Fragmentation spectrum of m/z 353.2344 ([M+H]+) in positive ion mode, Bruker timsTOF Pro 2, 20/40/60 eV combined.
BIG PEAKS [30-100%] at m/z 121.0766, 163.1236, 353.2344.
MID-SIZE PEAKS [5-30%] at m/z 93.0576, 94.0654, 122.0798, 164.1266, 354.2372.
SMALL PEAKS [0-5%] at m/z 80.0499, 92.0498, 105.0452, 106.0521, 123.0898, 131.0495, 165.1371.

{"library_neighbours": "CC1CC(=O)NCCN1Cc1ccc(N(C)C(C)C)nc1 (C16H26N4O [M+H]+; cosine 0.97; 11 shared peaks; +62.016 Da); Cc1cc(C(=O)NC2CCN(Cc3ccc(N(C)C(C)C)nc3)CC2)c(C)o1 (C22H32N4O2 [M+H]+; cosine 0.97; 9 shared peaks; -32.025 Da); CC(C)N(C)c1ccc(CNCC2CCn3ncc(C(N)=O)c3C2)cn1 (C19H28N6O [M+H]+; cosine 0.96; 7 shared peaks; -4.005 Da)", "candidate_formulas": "C13H30ClFN8 (+1.5 ppm), C21H28N4O (+2.3 ppm), C17H33FO6 (+2.9 ppm), C17H36O5S (-3.5 ppm), C18H32N4OS (-7.3 ppm); 26 CHNOPSFCl formulas within 10 ppm", "formula": "C21H28N4O", "smiles": "c1(N(C)C(C)C)ccc(CN2CCNC(=O)CC2c2ccccc2)cn1"}
